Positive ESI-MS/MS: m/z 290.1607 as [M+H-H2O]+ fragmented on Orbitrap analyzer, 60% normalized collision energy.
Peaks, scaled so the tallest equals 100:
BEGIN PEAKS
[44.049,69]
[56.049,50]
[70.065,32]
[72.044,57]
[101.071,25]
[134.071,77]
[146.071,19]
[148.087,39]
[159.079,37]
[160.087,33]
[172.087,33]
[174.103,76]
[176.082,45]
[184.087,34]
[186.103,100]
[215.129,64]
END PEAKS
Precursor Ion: C14H20N5O2+
Fragments: 215.129 C12H15N4+; 186.103 C11H12N3+; 176.082 C9H10N3O+; 174.103 C10H12N3+; 134.071 C7H8N3+; 72.044 C3H6NO+; 56.049 C3H6N+; 44.049 C2H6N+
Formula: C14H21N5O3
Smiles: CNC(=O)CN1CCCN(c2nccc(C)c2[N+](=O)[O-])CC1
